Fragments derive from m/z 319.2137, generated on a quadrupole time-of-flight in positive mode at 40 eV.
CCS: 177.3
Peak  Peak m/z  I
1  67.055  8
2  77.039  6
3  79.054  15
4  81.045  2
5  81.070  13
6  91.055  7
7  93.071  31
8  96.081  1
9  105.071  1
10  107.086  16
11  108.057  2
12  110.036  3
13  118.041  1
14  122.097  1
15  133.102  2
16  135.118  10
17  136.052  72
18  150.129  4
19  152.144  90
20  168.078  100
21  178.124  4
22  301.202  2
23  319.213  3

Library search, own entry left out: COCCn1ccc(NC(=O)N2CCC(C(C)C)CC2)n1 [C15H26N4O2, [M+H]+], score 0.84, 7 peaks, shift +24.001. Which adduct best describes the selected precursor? [M+H]+. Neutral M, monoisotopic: 318.2056. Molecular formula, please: C17H26N4O2. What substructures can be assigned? methoxy; urea; piperidine; pyrazole. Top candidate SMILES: COCCn1ccc(NC(=O)N2CCCC3(CC=CCC3)C2)n1.
